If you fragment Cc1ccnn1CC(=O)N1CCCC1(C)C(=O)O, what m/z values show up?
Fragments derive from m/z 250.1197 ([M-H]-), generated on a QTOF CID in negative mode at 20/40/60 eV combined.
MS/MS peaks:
121.0401 [6] (C6H5N2O-)
128.0718 [100] (C6H10NO2-)
206.1300 [8] (C11H16N3O-)
250.1201 [15] (C12H16N3O3-)
